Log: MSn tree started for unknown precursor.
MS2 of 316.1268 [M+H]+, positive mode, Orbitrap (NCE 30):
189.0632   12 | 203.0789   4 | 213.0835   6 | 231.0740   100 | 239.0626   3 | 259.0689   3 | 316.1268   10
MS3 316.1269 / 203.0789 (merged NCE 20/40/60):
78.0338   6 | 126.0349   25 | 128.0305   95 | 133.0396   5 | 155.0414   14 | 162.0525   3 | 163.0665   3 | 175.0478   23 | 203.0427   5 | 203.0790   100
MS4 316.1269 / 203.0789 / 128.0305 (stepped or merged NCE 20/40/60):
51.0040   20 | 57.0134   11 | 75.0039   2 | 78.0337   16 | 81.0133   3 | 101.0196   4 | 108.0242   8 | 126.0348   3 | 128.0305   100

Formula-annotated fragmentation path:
C14H17F3N3O2+, minus C5H7NO2 gives C9H10F3N2+, minus C3H6FN gives C6H4F2N+
formula	C14H16F3N3O2
smiles	O=C(NC1CC1)C1CN(c2ncccc2C(F)(F)F)CCO1
